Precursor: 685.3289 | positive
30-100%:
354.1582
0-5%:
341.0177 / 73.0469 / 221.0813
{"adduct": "[2M+Na]+", "formula": "C18H22FN3O2", "smiles": "O=C(CCCOc1cccc(F)c1)N1CCCC(c2ccn[nH]2)C1", "instrument": "Bruker timsTOF Pro 2", "collision_energy": "20/40/60 eV combined", "ccs": "242.1"}
